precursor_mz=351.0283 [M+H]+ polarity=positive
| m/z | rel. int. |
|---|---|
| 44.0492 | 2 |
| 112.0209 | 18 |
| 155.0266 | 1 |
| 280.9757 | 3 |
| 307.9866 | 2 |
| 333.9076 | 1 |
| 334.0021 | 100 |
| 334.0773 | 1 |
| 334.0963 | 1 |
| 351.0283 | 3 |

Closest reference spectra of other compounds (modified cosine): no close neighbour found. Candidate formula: C12H10ClF3N4OS. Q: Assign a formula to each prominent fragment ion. 334.0021 C12H8ClF3N3OS+; 112.0209 C5H6NS+. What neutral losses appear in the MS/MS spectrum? H3N (ammonia) to 334.0021. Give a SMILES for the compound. c1(Cl)cnc(NC(=O)c2cnc(C(C)N)s2)cc1C(F)(F)F. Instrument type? Orbitrap ID-X. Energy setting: 20% (normalized).
